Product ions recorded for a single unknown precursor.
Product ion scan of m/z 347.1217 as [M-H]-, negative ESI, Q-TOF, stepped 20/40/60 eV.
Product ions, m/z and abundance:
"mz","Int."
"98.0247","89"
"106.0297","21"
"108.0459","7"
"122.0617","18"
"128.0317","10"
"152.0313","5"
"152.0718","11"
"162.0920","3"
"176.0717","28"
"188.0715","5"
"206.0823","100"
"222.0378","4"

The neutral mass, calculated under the [M-H]- assumption, is 347.1217 + 1.0073 = 348.1290 Da.
Formula: C18H18F2N2O3, +1.2 ppm, RDBE 10 (one of 84 candidates at 10 ppm).
What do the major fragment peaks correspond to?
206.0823 C11H12NO3-, loss of C7H5F2N
176.0717 C10H10NO2-, loss of C8H7F2NO
122.0617 C7H8NO-, loss of C11H9F2NO2
106.0297 C6H4NO-, loss of C12H13F2NO2
98.0247 C4H4NO2-, loss of C14H13F2NO
Verdict: 1-(3,4-difluorophenyl)-5-oxo-N-[1-(oxolan-2-yl)prop-2-yn-1-yl]pyrrolidine-3-carboxamide, formula C18H18F2N2O3, SMILES C#CC(NC(=O)C1CC(=O)N(c2ccc(F)c(F)c2)C1)C1CCCO1.
